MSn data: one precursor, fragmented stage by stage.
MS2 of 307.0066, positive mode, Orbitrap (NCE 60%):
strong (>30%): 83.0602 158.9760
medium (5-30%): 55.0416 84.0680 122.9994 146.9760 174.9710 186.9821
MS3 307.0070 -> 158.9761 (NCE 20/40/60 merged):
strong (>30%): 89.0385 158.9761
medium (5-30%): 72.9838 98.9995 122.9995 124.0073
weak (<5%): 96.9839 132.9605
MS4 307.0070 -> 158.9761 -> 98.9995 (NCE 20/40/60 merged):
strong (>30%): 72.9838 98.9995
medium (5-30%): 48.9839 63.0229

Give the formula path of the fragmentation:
C11H13Cl2N2O2S+ -(C4H8N2O2S)-> C7H5Cl2+ -(C2HCl)-> C5H4Cl+
- Precursor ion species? [M+H]+
- Which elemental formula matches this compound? C11H12Cl2N2O2S
- Enter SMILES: Clc1cc(Cl)c(S(=O)(=O)N2CCN=C2C)cc1C
